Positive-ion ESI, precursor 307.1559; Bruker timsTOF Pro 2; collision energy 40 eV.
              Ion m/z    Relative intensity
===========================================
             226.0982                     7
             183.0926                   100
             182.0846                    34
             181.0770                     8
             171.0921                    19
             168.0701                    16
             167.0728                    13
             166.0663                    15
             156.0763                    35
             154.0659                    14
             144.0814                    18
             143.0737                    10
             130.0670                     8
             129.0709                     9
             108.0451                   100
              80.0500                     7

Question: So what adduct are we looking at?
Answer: [M+H]+
Question: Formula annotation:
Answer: C18H18N4O
Question: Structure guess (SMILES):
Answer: C1c2cnn(-c3ccccc3)c2CCN1C(=O)c1cccn1C
